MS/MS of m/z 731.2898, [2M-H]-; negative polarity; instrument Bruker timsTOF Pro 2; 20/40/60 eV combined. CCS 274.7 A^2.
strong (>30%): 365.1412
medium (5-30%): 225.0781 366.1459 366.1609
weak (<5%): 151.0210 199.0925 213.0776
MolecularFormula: C20H19FN4O2
Any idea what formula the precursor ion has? C40H37F2N8O4-
MS2 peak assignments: 225.0781 C12H9N4O-
Output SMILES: COc1ccc(F)cc1CC(=O)Nc1cccc(-c2nc(C3CC3)n[nH]2)c1
